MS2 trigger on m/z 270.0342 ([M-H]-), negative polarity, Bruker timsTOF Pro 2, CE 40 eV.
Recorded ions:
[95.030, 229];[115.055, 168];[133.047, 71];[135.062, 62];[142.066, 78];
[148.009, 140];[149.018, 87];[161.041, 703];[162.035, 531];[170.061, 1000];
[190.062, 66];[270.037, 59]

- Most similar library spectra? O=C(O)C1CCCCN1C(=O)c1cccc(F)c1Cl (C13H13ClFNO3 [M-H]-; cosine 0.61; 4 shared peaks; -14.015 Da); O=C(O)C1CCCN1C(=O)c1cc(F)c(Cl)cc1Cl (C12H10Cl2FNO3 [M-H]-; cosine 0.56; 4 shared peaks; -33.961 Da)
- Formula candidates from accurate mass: C12H11ClFNO3 (+1.2 ppm), C11H11FNO4P (+1.9 ppm), C8H10ClN7S (+2.9 ppm), C8H12F3N3S2 (-3.7 ppm), C14H10NO3P (+6.1 ppm); 32 CHNOPSFCl formulas within 10 ppm
- Proposed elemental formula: C12H11ClFNO3
- Structure, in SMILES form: O=C(O)C1CCCN1C(=O)c1cccc(F)c1Cl
